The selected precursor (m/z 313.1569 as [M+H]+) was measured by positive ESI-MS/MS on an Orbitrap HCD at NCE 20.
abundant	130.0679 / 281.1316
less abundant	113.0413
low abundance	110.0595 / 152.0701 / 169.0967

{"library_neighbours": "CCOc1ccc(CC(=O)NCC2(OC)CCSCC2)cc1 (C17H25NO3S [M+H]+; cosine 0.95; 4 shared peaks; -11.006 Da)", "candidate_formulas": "C12H22F2N2O5 (-0.2 ppm), C10H25ClN6OS (-0.9 ppm), C16H25O4P (+1.9 ppm), C15H24N2O3S (-3.7 ppm), C12H26Cl2N4O (+4.0 ppm); 19 CHNOPSFCl formulas within 5 ppm", "formula": "C15H24N2O3S", "fragments": "281.1316 C14H21N2O2S+, 130.0679 C6H12NS+, 113.0413 C6H9S+", "groups": "amide; methoxy; thioether", "smiles": "COC1(CNC(=O)CCc2c(C)noc2C)CCSCC1"}
